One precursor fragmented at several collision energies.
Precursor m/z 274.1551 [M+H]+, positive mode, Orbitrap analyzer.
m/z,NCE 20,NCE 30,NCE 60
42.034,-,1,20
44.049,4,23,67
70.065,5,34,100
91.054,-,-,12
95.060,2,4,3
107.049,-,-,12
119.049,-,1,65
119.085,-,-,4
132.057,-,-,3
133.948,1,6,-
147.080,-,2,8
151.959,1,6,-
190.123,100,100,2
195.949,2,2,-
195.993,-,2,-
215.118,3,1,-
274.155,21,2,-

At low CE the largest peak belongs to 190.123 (C12H16NO+); by high CE, 70.065 (C4H8N+) is largest.
1. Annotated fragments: 190.123 C12H16NO+; 119.049 C8H7O+; 107.049 C7H7O+; 91.054 C7H7+; 70.065 C4H8N+; 44.049 C2H6N+; 42.034 C2H4N+
2. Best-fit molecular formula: C15H19N3O2
3. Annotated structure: Cc1nc(CN2CCC(c3ccc(O)cc3)CC2)no1
